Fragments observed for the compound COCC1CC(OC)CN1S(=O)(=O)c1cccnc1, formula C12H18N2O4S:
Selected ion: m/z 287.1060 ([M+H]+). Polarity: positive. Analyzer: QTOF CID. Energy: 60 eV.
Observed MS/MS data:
m/z,abundance
79.042,1.000
78.034,0.516
80.051,0.514
98.061,0.239
95.050,0.127
96.045,0.117
82.065,0.088
68.050,0.082
CCS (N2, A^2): 162.1
